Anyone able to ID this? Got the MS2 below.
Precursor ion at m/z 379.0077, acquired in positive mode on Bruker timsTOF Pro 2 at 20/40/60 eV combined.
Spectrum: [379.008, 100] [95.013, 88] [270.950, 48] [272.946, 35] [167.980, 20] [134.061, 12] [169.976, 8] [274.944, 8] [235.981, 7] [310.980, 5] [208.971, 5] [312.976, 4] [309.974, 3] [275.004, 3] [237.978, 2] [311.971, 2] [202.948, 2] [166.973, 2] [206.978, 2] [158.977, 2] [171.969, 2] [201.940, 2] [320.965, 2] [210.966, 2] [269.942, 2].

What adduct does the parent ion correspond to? [M+H]+. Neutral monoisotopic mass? 377.9997. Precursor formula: C17H13Cl2N2O2S+. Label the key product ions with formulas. 270.950 C10H5Cl2N2OS+, 134.061 C8H8NO+, 95.013 C5H3O2+. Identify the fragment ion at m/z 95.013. C5H3O2+. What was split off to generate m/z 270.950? C7H8O. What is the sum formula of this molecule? C17H12Cl2N2O2S. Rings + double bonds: 12. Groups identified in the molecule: amide; benzene ring; furan; thiazole; aryl chloride. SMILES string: C=CCN(C(=O)c1ccco1)c1nc(-c2ccc(Cl)c(Cl)c2)cs1.
